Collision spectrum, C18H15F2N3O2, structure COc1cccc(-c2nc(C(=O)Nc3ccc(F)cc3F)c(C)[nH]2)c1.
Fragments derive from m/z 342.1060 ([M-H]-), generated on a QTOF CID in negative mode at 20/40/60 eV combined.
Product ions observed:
s [above 30% of base peak]: [306.069 307.077 322.100 342.106]
m [5-30%]: [118.030 128.032 136.021 144.069 172.064 278.074 279.082 320.085]
CCS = 182.6
